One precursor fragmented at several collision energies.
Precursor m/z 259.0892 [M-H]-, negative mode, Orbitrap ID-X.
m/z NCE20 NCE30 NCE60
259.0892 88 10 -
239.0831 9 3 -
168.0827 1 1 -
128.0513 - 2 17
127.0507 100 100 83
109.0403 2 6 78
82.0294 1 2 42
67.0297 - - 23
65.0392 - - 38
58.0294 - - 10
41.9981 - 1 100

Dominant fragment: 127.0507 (C5H7N2O2-) at low energy, 41.9981 (CNO-) at high energy.
fragments	128.0513 C6H7FNO-, 127.0507 C5H7N2O2-, 109.0403 C5H5N2O-, 82.0294 C4H4NO-, 67.0297 C3H3N2-, 65.0392 C5H5-, 41.9981 CNO-
formula	C11H14F2N2O3
smiles	O=C1CCC(NC(=O)C2CCC(F)(F)C2)C(=O)N1
